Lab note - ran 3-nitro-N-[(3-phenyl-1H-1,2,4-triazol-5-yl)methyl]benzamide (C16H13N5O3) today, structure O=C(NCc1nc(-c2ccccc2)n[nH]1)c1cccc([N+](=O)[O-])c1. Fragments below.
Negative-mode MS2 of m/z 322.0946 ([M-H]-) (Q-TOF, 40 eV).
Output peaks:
Mass | intensity | annotation
:-: | :-: | :-:
92.0274 | 2 | 
92.0293 | 3 | 
116.0496 | 3 | C8H6N-
122.0244 | 13 | C6H4NO2-
144.0569 | 100 | C8H6N3-
165.0310 | 90 | C7H5N2O3-
174.0661 | 11 | 
